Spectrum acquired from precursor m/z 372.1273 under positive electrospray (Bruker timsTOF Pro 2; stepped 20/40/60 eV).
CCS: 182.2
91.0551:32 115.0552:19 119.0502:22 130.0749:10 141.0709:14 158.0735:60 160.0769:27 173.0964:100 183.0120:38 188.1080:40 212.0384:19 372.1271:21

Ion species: [M+H]+. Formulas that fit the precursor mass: C20H21NO4S (+2.4 ppm), C15H19F2N5O2S (-7.4 ppm), C17H17N5O5 (-7.9 ppm), C11H22ClF4N3O4 (-9.4 ppm); 101 CHNOPSFCl formulas within 10 ppm. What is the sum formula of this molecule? C20H21NO4S. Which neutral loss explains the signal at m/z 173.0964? C8H9NO3S. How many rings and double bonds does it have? 11. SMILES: COc1ccc2c(c1)C1(CC1)CN(S(=O)(=O)c1cccc3c1OCC3)C2. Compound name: 2'-(2,3-dihydro-1-benzofuran-7-sulfonyl)-6'-methoxy-2',3'-dihydro-1'H-spiro[cyclopropane-1,4'-isoquinoline].
